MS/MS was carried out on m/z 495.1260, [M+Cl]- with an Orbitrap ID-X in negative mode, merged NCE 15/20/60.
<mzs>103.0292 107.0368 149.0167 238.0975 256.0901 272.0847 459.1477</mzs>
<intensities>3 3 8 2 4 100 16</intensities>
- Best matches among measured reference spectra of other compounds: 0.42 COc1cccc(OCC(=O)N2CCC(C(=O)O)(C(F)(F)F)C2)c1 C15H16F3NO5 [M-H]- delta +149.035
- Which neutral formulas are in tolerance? C25H24N4O3S (-0.7 ppm), C12H26ClF5N8OS (+1.5 ppm), C15H30FN4O7PS (+2.0 ppm), C14H21FN10O7 (-2.8 ppm), C16H25ClN8O6 (-4.3 ppm); 143 CHNOPSFCl formulas within 5 ppm
- Assigned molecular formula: C25H24N4O3S
- Can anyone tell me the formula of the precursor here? C25H24ClN4O3S-
- Proposed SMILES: C(c1ccncc1)N1C(=S)N(c2ccc(OC)cc2)C(=O)C1CC(=O)Nc1cccc(C)c1
